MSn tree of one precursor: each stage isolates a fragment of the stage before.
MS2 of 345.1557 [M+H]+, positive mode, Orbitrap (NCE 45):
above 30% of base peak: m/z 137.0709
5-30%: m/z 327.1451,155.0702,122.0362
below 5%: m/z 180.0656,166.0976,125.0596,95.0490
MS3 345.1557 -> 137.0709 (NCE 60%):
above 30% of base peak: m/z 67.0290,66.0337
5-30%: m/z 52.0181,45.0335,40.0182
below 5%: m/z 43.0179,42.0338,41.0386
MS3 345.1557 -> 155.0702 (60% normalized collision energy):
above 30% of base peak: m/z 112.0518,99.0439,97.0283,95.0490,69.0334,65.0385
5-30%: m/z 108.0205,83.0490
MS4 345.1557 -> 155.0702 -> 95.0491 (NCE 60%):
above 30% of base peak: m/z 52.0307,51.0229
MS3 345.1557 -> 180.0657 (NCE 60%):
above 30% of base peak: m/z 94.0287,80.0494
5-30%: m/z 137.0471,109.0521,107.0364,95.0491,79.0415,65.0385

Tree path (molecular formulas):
C17H21N4O4+ -(C8H11N3O)-> C9H10NO3+
Write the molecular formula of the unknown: C17H20N4O4
Putative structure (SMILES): n1cnc(C(=O)Nc2cc(OC)cc(OC)c2)cc1N1CCOCC1
